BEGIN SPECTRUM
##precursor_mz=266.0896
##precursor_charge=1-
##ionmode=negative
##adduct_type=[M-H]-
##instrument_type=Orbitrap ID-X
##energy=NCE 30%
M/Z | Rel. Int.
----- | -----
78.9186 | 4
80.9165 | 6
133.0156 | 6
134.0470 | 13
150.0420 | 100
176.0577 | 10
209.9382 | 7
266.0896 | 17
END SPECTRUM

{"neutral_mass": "267.0968", "formula": "C10H13N5O4", "fragments": "176.0577 C7H6N5O-, 134.0470 C5H4N5-"}
